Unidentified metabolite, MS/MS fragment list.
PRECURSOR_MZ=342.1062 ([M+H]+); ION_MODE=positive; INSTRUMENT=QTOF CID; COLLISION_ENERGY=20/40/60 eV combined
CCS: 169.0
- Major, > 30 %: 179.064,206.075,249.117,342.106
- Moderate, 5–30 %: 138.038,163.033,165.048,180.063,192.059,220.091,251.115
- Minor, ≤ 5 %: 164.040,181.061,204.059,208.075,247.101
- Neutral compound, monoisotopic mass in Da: 341.0980
- Identify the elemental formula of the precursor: C13H20N5O2S2+
- Precursor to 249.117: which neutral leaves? CH3NO2S
- Predicted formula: C13H19N5O2S2
- What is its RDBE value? 7
- Structure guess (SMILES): CNS(=O)(=O)N1CCN(c2nc(C)nc3scc(C)c23)CC1
- Can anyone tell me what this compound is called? 4-{2,5-dimethylthieno[2,3-d]pyrimidin-4-yl}-N-methylpiperazine-1-sulfonamide
